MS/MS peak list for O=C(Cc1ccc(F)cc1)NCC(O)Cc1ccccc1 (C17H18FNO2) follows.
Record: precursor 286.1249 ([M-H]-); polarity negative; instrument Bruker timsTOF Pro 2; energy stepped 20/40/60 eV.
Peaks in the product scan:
high (> 30 %)	194.062 [C10H9FNO2-]
mid (5–30 %)	268.115 [C17H15FNO-], 176.051, 135.025 [C8H4FO-], 109.046 [C7H6F-], 91.056 [C7H7-], 84.009 [C3H2NO2-]
